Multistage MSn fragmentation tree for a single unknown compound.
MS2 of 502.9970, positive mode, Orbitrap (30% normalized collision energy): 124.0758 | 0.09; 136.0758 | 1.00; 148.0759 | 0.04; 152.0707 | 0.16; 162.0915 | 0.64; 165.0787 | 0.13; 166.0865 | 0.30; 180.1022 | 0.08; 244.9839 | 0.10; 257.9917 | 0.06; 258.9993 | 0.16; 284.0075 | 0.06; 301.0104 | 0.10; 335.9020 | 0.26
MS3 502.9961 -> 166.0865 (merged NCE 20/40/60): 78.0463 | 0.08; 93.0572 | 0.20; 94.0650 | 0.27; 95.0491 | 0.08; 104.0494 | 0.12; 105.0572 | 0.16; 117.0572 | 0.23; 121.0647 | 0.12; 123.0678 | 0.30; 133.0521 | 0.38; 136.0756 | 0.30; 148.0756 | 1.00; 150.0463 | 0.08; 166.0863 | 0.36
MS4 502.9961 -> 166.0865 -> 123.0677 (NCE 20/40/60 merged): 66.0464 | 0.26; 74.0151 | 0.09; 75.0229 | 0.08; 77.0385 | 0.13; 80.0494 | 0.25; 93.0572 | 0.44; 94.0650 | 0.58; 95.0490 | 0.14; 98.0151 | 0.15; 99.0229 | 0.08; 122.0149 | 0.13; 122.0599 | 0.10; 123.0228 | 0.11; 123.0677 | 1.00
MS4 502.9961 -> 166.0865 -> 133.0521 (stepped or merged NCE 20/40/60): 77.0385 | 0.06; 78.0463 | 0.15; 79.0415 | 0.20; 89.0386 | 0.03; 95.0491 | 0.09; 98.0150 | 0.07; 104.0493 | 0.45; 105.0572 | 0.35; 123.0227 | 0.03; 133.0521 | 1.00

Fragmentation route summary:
C22H21Br2N2O2+ -(C13H9Br2N)-> C9H12NO2+ -(C2H3O)-> C7H9NO+
C22H21Br2N2O2+ -(C13H9Br2N)-> C9H12NO2+ -(CH5O)-> C8H7NO+
Question: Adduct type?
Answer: [M+H]+
Question: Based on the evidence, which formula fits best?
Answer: C22H20Br2N2O2
Question: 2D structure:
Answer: COc1cccc(NCC(O)Cn2c3ccc(Br)cc3c3cc(Br)ccc32)c1
Question: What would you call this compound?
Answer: P7C3-OMe
